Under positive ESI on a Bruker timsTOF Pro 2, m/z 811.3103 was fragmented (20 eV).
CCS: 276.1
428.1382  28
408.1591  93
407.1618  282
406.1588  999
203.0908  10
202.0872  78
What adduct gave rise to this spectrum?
[2M+H]+
What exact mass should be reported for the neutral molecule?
405.1511
What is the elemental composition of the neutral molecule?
C23H23N3O2S
Assigned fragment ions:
202.0872 C12H12NO2+
Predicted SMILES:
Cc1nc(-c2ccc(CNC(=O)C3CCCN3C(=O)c3ccccc3)cc2)cs1
